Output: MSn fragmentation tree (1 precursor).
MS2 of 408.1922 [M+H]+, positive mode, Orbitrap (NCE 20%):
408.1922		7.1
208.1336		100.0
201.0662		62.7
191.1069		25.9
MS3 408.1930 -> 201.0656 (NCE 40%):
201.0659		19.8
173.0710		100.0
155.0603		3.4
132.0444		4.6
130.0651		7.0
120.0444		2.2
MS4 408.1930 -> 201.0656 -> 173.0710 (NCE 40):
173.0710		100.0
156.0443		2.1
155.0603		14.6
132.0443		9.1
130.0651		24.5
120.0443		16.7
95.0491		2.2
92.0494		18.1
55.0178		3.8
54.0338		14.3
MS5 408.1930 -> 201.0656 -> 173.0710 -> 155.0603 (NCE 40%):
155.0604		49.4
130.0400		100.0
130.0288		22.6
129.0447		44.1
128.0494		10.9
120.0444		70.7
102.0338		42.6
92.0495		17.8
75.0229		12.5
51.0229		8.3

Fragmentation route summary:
C23H26N3O4+ -(C12H17NO2)-> C11H9N2O2+ -(CO)-> C10H9N2O+ -(H2O)-> C10H7N2+
{"formula": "C23H25N3O4", "smiles": "C1CCN(C(=O)CCc2nc(=O)c3ccccc3[nH]2)C1c1ccc(OC)c(OC)c1"}
